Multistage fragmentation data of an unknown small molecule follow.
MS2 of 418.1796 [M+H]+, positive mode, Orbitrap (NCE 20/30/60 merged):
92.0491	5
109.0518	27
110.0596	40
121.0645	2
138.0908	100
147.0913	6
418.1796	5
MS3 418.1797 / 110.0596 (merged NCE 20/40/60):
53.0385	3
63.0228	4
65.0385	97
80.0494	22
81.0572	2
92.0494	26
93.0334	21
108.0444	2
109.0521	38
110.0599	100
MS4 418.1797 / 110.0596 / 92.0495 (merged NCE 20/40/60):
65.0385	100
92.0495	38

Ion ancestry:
C21H28N3O4S+, minus C15H20N2O3S gives C6H8NO+, minus H2O gives C6H6N+
1. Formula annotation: C21H27N3O4S
2. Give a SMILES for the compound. O=C(Nc1ccc2c(c1)CCCN2S(=O)(=O)CCC)Nc1ccccc1OCC
